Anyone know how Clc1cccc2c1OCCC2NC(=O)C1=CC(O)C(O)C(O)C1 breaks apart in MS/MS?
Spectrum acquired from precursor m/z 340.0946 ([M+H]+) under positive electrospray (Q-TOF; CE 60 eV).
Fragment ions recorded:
strong (>30%): 103.055 [C8H7+] 132.057 139.031 [C8H8Cl+]
medium (5-30%): 77.039 [C6H5+] 131.050 [C9H7O+] 167.026 [C9H8ClO+]
weak (<5%): 78.047 [C6H6+] 102.046 [C8H6+]
Ion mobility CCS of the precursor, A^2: 181.4
